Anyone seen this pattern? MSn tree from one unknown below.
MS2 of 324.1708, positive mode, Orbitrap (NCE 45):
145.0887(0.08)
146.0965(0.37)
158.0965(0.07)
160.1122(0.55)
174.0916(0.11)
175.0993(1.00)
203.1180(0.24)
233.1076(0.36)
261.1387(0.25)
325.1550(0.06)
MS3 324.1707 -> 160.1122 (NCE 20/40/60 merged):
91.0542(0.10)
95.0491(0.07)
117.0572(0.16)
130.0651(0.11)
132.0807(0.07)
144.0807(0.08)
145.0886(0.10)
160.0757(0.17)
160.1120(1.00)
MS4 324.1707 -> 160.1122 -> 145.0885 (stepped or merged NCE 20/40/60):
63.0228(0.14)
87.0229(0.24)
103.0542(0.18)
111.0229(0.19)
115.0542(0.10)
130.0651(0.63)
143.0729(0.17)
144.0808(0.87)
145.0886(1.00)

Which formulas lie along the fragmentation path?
C19H22N3O2+ -(C8H8N2O2)-> C11H14N+ -(CH3)-> C10H11N+
Question: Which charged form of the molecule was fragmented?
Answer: [M+H]+
Question: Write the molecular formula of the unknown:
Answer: C19H21N3O2
Question: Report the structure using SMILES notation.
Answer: Cc1ccc(NC2CCCN(c3ccccc3)C2=O)cc1C(N)=O
